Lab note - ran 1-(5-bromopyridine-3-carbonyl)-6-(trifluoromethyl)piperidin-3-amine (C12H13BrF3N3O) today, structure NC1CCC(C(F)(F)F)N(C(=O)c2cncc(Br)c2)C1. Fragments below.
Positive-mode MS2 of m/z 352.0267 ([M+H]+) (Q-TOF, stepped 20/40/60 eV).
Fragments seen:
| mass | abundance | ion |
| ----- | ----- | ----- |
| 183.940 | 100.0 | C6H3BrNO+ |
| 352.027 | 77.8 | C12H14BrF3N3O+ |
| 155.945 | 76.3 | C5H3BrN+ |
| 185.955 | 49.1 | C6H5BrNO+ |
| 335.001 | 31.5 | C12H11BrF3N2O+ |
| 157.961 | 9.9 |  |
| 231.074 | 9.5 | C10H10F3N2O+ |
| 152.069 | 8.2 | C6H9F3N+ |
| 165.064 | 7.4 | C6H8F3N2+ |
| 130.950 | 5.6 |  |
| 76.019 | 4.1 |  |
| 150.053 | 3.9 | C6H7F3N+ |
| 167.079 | 2.3 | C6H10F3N2+ |
| 79.043 | 2.2 |  |
| 272.102 | 2.1 | C12H13F3N3O+ |
| 219.074 | 2.0 |  |
Ion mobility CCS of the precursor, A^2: 170.8
